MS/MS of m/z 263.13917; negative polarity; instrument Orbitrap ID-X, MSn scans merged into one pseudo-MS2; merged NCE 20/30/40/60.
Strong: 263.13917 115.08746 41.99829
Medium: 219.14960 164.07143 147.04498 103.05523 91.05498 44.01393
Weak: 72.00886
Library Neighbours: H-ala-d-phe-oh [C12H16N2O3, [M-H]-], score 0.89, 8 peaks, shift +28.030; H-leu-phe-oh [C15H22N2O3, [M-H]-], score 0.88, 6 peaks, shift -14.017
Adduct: [M-H]-
Formula: C14H20N2O3
Diagnostic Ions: 41.99829 = cyanate
Class: Amino acids, peptides, and analogues
Smiles: CC(C)C(N)C(=O)NC(Cc1ccccc1)C(=O)O
Name: H-val-phe-oh
